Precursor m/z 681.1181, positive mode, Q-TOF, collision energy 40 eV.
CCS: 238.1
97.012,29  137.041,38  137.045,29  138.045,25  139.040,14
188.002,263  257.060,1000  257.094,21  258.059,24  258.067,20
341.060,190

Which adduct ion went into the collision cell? [2M+H]+
Anyone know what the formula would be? C14H16N2O4S2
Major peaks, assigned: 188.002 C6H6NO4S+, 137.041 C8H9S+
Can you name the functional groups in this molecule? amide; sulfonamide; pyrrolidine; furan; thiophene
Structural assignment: CNS(=O)(=O)c1cc(C(=O)N2CCCC2c2cccs2)co1
